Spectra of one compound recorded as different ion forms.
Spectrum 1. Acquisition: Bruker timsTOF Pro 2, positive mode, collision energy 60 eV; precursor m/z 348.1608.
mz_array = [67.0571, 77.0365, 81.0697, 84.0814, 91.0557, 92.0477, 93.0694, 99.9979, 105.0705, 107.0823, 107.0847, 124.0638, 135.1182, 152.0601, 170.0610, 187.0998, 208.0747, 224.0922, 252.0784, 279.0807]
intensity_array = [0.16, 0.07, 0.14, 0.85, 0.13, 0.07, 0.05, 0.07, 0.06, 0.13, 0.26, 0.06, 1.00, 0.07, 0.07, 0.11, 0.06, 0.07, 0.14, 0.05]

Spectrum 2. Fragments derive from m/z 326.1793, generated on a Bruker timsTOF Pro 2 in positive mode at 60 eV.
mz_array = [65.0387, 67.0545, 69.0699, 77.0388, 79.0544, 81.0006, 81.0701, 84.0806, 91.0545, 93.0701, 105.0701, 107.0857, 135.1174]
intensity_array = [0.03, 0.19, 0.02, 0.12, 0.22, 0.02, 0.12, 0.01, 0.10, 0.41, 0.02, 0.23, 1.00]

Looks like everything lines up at 325.1716 from 348.1608 as [M+Na]+, 325.1720 from 326.1793 as [M+H]+ neutral.
{"formula": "C17H27NO3S", "fragments": "from the [M+Na]+ precursor, 135.1182 C10H15+, 107.0847 C8H11+, 99.9979 C4H4OS+, 84.0814 C5H10N+, 81.0697 C6H9+", "smiles": "CS(=O)(=O)CC1(CNC(=O)C2C3CC4CC(C3)CC2C4)CC1"}
